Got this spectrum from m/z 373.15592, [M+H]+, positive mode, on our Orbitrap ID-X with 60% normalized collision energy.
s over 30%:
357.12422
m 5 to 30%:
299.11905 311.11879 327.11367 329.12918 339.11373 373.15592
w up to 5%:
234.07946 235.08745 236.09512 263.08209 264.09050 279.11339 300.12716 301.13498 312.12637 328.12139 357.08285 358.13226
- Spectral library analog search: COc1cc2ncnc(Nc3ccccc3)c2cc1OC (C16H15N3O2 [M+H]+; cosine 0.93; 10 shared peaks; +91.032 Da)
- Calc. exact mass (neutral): 372.1474
- Possible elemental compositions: C16H20N8OS (+1.5 ppm), C23H20N2O3 (+3.4 ppm), C10H23Cl2FN10 (+4.9 ppm); 48 CHNOPSFCl formulas within 5 ppm
- Anyone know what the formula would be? C23H20N2O3
- Assigned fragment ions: 357.12422 C22H17N2O3+, 339.11373 C22H15N2O2+, 329.12918 C21H17N2O2+, 327.11367 C21H15N2O2+, 311.11879 C21H15N2O+
- Candidate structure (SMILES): COc1cc2nccc(Nc3cccc(Oc4ccccc4)c3)c2cc1OC
